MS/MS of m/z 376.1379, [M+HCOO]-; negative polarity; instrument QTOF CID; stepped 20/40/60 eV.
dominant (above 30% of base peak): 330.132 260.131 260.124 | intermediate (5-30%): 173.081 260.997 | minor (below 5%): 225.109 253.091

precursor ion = C17H21F3NO5-
neutral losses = CH2O2 (formic acid from the adduct) to 330.132
formula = C16H20F3NO3
rdbe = 6
groups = amide; alcohol; benzene ring; trifluoromethyl
smiles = CCC(NC(=O)c1cccc2c1OCC2(C)C)C(O)C(F)(F)F
